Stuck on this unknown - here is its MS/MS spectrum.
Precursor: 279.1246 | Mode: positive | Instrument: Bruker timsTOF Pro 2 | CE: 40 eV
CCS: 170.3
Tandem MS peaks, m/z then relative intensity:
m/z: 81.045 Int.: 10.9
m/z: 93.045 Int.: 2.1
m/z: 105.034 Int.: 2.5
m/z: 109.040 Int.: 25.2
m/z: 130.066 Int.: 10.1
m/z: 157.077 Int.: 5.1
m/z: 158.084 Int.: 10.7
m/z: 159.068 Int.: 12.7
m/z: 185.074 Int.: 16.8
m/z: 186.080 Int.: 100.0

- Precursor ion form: [M+H]+
- Predicted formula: C16H14N4O
- Elucidated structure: c1ccc(Oc2ccc(NCc3cncnc3)nc2)cc1
